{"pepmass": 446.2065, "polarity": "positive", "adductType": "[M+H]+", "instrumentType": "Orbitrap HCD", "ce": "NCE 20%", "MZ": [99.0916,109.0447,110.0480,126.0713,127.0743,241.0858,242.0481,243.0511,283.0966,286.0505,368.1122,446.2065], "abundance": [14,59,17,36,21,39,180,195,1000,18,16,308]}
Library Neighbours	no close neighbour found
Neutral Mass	445.2002
Formula	C26H27N3O4
Smiles	Cc1oc2cc3oc(=O)c(CCC(=O)N4CCN(c5ccccn5)CC4)c(C)c3cc2c1C
